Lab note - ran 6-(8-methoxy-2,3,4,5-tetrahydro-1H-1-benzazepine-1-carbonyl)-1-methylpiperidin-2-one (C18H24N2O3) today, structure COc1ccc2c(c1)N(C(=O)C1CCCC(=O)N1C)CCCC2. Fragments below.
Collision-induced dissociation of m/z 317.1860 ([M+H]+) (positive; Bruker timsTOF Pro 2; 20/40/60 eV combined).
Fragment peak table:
317.187; 38
178.123; 12
135.081; 9
112.076; 100
84.081; 15
